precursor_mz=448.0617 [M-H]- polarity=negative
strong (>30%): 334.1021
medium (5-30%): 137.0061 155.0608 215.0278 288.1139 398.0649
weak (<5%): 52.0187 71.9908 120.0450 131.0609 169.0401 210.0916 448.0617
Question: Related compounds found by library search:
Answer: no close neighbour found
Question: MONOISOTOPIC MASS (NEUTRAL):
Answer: 449.0679
Question: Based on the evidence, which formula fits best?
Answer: C20H17F2N3O3S2
Question: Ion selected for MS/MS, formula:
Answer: C20H16F2N3O3S2-
Question: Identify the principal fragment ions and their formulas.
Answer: 398.0649 C19H16N3O3S2-; 334.1021 C19H16N3OS-; 288.1139 C18H14N3O-
Question: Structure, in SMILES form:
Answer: c12nn(-c3ccc(C)cc3)c(NC(=O)c3ccccc3S(=O)(=O)C(F)F)c1CSC2
Question: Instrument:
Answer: Orbitrap ID-X
Question: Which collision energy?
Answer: NCE 20/30/60 merged
